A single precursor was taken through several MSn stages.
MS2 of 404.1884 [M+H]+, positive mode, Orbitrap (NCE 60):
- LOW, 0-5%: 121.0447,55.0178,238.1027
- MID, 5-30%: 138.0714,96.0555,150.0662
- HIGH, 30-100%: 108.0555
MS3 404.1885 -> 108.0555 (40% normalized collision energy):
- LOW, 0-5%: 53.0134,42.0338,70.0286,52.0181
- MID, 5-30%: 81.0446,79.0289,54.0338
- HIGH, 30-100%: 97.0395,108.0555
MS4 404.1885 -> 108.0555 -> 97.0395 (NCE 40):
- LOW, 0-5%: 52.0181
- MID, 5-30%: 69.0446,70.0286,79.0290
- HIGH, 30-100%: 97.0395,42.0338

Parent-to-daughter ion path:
C23H23FN5O+ -(C18H17FN2O)-> C5H6N3+
1. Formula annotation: C23H22FN5O
2. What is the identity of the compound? N-(2-(4-fluorophenyl)-2-(1H-indol-3-yl)ethyl)-3-(2-pyrimidinylamino)propanamide
3. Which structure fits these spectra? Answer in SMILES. O=C(CCNc1ncccn1)NCC(c1ccc(F)cc1)c1c[nH]c2ccccc12
